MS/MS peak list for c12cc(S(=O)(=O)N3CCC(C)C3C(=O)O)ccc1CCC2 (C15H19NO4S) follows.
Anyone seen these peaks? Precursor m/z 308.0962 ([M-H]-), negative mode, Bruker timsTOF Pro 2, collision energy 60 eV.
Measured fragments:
less abundant: [63.962 / 131.049]
abundant: [117.071 / 133.066 / 181.033]
CCS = 176.3
